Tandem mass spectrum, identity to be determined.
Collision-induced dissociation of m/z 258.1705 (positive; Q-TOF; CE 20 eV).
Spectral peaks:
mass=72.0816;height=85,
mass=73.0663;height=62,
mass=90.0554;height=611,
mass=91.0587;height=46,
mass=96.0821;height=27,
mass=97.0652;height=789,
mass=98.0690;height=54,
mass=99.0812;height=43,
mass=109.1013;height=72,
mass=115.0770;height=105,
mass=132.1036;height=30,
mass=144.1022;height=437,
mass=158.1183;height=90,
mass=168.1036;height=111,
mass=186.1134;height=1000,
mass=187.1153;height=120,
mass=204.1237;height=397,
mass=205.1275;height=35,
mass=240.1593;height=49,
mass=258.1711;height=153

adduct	[M+H]+
formula	C13H23NO4
smiles	CCC(C)(CC(=O)O)NC(=O)C(C)OCC1CC1
name	3-[2-(cyclopropylmethoxy)propanamido]-3-methylpentanoic acid
